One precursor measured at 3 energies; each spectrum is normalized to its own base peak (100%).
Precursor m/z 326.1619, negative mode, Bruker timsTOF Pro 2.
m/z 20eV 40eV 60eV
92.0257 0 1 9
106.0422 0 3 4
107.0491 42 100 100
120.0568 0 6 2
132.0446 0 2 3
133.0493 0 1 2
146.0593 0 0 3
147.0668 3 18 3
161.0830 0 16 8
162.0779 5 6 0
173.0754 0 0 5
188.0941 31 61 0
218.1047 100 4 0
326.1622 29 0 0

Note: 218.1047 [C10H12N5O-] is the top peak at low CE, replaced by 107.0491 [C7H7O-] once the energy is high.
Which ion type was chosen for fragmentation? [M-H]-
Predicted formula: C17H21N5O2
Elucidated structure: CCc1cc(NCC(O)COc2cccc(C)c2)n2ncnc2n1
